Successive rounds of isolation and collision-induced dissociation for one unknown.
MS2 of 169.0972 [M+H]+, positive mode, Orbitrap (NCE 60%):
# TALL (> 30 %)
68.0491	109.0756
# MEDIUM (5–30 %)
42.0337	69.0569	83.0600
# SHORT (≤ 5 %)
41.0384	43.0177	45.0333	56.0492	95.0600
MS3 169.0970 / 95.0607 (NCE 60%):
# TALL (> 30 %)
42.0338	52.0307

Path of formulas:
C8H13N2O2+, minus C3H6O2 gives C5H7N2+
{"formula": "C8H12N2O2", "smiles": "Cc1n[nH]c(C)c1CCC(=O)O"}
